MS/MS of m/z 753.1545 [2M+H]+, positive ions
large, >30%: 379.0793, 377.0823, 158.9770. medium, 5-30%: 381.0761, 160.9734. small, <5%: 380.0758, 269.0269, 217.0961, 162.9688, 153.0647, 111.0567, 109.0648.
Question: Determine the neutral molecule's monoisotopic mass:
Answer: 376.0745
Question: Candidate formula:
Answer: C19H18Cl2N2O2
Question: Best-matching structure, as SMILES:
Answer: O=C(CC1C=CCC1)Nc1ccc(=O)n(Cc2ccc(Cl)c(Cl)c2)c1
Question: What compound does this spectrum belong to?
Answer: 2-(cyclopent-2-en-1-yl)-N-{1-[(3,4-dichlorophenyl)methyl]-6-oxo-1,6-dihydropyridin-3-yl}acetamide
Question: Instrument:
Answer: Bruker timsTOF Pro 2
Question: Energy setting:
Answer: stepped 20/40/60 eV
Question: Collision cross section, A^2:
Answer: 271.9
